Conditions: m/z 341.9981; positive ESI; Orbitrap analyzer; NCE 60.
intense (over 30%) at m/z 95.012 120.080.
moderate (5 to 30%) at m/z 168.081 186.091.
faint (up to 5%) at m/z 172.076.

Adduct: [M+H]+. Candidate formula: C13H12INO2. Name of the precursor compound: N-(4-iodo-2,5-dimethylphenyl)-2-furamide. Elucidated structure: Cc1cc(NC(=O)c2ccco2)c(C)cc1I.
